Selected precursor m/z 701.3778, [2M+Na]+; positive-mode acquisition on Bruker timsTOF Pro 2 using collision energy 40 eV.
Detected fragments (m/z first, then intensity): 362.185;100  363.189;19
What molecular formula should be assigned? C20H25N3O2
Note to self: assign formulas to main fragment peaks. 362.185 C20H25N3NaO2+
